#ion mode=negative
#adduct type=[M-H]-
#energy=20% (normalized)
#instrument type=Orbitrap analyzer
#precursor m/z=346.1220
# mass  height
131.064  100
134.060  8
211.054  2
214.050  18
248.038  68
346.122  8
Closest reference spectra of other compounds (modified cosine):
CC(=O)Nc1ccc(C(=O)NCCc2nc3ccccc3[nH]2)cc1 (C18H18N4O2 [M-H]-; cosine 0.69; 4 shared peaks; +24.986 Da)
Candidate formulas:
C19H22ClNO3 (+1.3 ppm), C17H21N3O3S (-3.1 ppm), C14H23Cl2N5O (+3.8 ppm), C9H23ClFN7O2S (-4.0 ppm), C12H24F2NO6P (-4.8 ppm); 34 CHNOPSFCl formulas within 5 ppm
Molecular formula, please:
C17H21N3O3S
Give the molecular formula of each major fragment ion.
248.038 C12H10NO3S-; 214.050 C12H8NO3-; 134.060 C8H8NO-; 131.064 C5H11N2S-
Substructure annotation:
amide, lactam, ketone, thioether, benzene ring
Putative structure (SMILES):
CCN=C1SC(CC(=O)Nc2ccc(C(C)=O)cc2)C(=O)N1CC
